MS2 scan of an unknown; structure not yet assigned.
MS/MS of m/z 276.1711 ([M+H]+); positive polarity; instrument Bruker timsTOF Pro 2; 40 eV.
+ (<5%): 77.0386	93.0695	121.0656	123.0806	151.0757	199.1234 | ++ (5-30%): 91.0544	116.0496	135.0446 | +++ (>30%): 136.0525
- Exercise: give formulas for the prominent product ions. 135.0446 C8H7O2+; 116.0496 C8H6N+; 91.0544 C7H7+
- Determine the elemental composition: C15H21N3O2
- What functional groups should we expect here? methoxy, secondary amine, benzene ring, pyrazole
- Deduced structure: COc1cccc(CNC(C)Cn2cccn2)c1OC
